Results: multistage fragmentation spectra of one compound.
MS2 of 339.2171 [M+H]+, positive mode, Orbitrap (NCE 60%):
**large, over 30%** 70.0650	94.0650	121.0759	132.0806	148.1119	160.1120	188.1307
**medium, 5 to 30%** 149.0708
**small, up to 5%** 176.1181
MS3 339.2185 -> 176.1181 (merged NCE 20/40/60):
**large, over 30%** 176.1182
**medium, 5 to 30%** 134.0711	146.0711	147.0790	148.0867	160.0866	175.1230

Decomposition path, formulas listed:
C20H27N4O+ -(C10H13NO)-> C10H14N3+
Q: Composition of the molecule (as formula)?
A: C20H26N4O
Q: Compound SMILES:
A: Cc1cccc(N2CCN(C(=O)C3CCc4cncn4C3)CC2)c1C
Q: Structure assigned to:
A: 1-(2,3-dimethylphenyl)-4-{5H,6H,7H,8H-imidazo[1,5-a]pyridine-6-carbonyl}piperazine
